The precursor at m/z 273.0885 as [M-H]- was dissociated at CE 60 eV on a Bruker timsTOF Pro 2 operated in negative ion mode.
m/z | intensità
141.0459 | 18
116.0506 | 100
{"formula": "C14H14N2O4", "groups": "carboxylic acid; amide; benzene ring; indole; morpholine", "smiles": "O=C(O)C1CN(C(=O)c2cc3ccccc3[nH]2)CCO1"}
